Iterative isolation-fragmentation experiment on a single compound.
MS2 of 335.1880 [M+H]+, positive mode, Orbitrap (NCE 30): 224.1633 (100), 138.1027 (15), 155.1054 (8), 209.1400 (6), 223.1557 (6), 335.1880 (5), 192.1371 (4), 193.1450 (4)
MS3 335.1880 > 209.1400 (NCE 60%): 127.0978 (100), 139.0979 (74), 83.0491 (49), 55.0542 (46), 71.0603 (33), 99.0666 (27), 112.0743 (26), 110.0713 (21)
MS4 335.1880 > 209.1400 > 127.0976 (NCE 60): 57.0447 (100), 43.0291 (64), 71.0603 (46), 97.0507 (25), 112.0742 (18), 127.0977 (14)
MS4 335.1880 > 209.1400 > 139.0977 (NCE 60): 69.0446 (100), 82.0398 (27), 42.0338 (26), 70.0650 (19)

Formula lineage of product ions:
C17H24FN4O2+ -(C7H7FO)-> C10H17N4O+ -(C5H6O)-> C5H11N4+
C17H24FN4O2+ -(C7H7FO)-> C10H17N4O+ -(C4H6O)-> C6H11N4+
Determine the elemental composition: C17H23FN4O2. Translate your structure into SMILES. COC1CCN(c2nnc(C(C)Oc3ccccc3F)n2C)CC1.
